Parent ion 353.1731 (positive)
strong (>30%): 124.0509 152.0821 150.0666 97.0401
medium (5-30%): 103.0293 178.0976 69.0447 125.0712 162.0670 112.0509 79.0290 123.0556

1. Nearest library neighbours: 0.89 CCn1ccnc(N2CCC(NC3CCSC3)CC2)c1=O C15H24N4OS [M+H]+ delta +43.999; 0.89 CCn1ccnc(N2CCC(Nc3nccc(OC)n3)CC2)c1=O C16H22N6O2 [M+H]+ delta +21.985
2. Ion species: [M+H]+
3. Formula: C18H20N6O2
4. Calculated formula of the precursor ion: C18H21N6O2+
5. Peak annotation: 152.0821 C7H10N3O+, 150.0666 C7H8N3O+, 124.0509 C5H6N3O+
6. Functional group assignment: amide; nitrile; pyridine; piperidine
7. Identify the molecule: 5-cyano-N-[1-(4-ethyl-3-oxo-3,4-dihydropyrazin-2-yl)piperidin-4-yl]pyridine-2-carboxamide
8. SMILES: CCn1ccnc(N2CCC(NC(=O)c3ccc(C#N)cn3)CC2)c1=O
9. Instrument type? Bruker timsTOF Pro 2
10. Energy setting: 60 eV
11. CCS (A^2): 190.9
